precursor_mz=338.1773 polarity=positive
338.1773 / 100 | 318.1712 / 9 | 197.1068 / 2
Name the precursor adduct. [M+H]+
Mass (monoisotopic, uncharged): 337.1703
Q: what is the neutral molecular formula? C19H20FN5
Tentative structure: CCc1ncnc(N2CCC(c3ccc4cccnc4n3)CC2)c1F
MS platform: Orbitrap ID-X
Which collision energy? NCE 20%
